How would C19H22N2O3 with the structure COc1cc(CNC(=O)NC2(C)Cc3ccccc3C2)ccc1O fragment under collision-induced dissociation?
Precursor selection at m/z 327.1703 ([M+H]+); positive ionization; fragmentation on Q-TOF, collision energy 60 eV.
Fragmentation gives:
S [over 30%]:
94.042,122.037,137.060
M [5 to 30%]:
91.055,131.086
W [up to 5%]:
66.046,115.053,116.062,129.070
CCS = 177.1
